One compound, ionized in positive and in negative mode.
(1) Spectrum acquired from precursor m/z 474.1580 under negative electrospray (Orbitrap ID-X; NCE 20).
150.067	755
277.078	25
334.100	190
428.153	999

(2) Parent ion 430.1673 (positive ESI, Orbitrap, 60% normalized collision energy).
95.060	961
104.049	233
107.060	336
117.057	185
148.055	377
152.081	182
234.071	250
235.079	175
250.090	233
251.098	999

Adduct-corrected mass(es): 429.1598 from 474.1580 as [M+HCOO]-, 429.1600 from 430.1673 as [M+H]+.
Neutral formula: C24H20FN5O2. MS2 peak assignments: from the [M+H]+ precursor, 251.098 C16H12FN2+; 250.090 C16H11FN2+; 234.071 C16H9FN+; 107.060 C6H7N2+; 95.060 C5H7N2+. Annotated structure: O=C(Cc1cn(-c2ccccc2)nc1-c1ccc(F)cc1)NCC(=O)Nc1cccnc1.
